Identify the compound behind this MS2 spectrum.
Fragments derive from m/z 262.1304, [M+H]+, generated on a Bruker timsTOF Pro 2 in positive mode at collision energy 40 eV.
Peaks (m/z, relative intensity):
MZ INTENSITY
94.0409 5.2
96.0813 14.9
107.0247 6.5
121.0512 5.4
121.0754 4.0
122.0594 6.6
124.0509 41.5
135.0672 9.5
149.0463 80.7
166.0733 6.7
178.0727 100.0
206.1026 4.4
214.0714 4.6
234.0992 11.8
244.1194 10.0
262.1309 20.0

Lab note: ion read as [M+H]+, so M = 262.1304 - 1.0073 = 261.1231 Da.
There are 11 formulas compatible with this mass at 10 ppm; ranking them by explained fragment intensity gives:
C12H15N5O2 +2.1 ppm, 99%
C10H20N3O3P -4.2 ppm, 95%
C7H16ClN9 +5.4 ppm, 91%
C12H23NOS2 +3.9 ppm, 76%
m/z 206.1026 fits C9H12N5O+ from C12H15N5O2 but has no sub-formula in C10H20N3O3P.
Chosen: C12H15N5O2. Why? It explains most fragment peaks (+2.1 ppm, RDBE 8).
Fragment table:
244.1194 C12H14N5O+, loss of water (H2O)
234.0992 C10H12N5O2+, loss of ethylene (C2H4)
178.0727 C7H8N5O+, loss of C5H8O
149.0463 C6H5N4O+, loss of C6H11NO
96.0813 C6H10N+, loss of C6H6N4O2
Identified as Cn1ncc2c(=O)[nH]c(N3CC(O)C4(CC4)C3)nc21 (molecular formula C12H15N5O2).
